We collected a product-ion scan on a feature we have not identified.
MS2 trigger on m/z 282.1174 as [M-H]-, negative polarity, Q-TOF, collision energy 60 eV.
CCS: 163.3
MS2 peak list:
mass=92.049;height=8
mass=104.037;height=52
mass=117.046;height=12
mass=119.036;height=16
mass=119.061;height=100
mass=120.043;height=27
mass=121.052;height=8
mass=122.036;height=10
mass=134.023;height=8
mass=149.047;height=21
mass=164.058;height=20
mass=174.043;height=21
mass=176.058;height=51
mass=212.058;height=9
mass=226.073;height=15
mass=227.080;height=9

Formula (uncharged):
C12H15F2N5O
Structure, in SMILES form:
CC1CN(c2nc3c(cnn3C)c(=O)[nH]2)CCC1(F)F
